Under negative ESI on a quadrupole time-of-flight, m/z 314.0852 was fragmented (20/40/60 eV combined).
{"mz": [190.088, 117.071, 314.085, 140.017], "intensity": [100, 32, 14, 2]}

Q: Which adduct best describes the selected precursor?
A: [M-H]-
Q: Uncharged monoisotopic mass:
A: 315.0929
Q: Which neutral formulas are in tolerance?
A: C17H17NO3S (-1.4 ppm), C12H12F3N5O2 (-5.8 ppm), C13H19ClN3O2P (+6.8 ppm); 51 CHNOPSFCl formulas within 10 ppm
Q: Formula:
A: C17H17NO3S
Q: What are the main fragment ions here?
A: 190.088 C11H12NO2-; 117.071 C9H9-
Q: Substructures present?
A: carboxylic acid; amide; benzene ring; pyrrolidine; thiophene
Q: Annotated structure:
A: O=C(O)C1CN(C(=O)Cc2ccsc2)CC1c1ccccc1
